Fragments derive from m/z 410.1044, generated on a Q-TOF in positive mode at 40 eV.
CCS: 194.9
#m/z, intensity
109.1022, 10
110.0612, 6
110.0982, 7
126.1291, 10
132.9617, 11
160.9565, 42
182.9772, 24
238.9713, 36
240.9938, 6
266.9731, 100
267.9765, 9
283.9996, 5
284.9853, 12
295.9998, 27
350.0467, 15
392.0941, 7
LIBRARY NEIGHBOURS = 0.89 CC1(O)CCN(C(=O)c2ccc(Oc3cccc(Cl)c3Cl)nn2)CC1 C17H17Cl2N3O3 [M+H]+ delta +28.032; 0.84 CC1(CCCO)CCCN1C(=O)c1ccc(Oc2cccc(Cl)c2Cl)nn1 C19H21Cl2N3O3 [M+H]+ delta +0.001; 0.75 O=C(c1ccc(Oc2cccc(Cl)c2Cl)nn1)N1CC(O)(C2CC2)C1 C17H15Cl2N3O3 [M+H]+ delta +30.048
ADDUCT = [M+H]+
FORMULA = C19H21Cl2N3O3
SMILES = CC(C)C1(CO)CCN(C(=O)c2ccc(Oc3cccc(Cl)c3Cl)nn2)C1
